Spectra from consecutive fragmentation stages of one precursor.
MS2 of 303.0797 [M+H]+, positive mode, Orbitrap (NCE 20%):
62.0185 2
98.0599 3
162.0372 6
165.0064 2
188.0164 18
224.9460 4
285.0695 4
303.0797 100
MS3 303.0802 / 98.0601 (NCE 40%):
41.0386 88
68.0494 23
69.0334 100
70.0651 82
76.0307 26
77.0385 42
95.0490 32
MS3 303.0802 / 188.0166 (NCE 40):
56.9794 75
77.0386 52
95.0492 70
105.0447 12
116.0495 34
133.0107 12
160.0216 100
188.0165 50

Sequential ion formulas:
C15H15N2O3S+, minus C10H7NO2S gives C5H8NO+
C15H15N2O3S+, minus C5H9NO2 gives C10H6NOS+
1. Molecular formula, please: C15H14N2O3S
2. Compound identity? 1-(3-phenyl-1,2-thiazole-5-carbonyl)pyrrolidine-3-carboxylic acid
3. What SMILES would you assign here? O=C(O)C1CCN(C(=O)c2cc(-c3ccccc3)ns2)C1
